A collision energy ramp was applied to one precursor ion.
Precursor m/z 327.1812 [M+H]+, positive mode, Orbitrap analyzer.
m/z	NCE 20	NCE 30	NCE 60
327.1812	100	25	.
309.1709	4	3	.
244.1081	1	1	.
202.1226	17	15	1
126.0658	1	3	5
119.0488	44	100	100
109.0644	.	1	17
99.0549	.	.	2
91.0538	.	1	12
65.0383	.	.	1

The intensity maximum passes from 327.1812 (C18H23N4O2+) at low energy to 119.0488 (C8H7O+) at high energy.
Formula: C18H22N4O2
Smiles: COc1cc(NC2CCN(C(=O)c3cccc(C)c3)CC2)ncn1
